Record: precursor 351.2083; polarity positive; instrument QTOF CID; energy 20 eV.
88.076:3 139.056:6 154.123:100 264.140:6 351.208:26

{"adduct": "[M+H]+", "formula": "C19H27FN2O3", "fragments": "264.140 C15H19FNO2+; 154.123 C9H16NO+; 139.056 C8H8FO+; 88.076 C4H10NO+", "neutral_losses": "C4H9NO (morpholine) to 264.140", "smiles": "Fc1ccc(OC)c(CNC(=O)CC2(N3CCOCC3)CCCC2)c1"}
